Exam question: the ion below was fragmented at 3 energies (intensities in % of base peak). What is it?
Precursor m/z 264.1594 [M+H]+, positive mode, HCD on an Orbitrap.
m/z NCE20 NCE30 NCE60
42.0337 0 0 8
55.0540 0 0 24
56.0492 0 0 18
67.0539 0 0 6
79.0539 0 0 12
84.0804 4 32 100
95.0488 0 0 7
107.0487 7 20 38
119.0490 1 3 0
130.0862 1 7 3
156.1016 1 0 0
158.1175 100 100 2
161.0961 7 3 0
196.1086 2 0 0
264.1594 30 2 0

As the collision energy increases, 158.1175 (C8H16NO2+) gives way to 84.0804 (C5H10N+) as the dominant ion.
What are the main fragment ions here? 158.1175 C8H16NO2+, 107.0487 C7H7O+, 84.0804 C5H10N+, 79.0539 C6H7+, 56.0492 C3H6N+, 55.0540 C4H7+
MolecularFormula: C15H21NO3
Connectivity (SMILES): CCOC(=O)CN1Cc2ccccc2OC(C)(C)C1
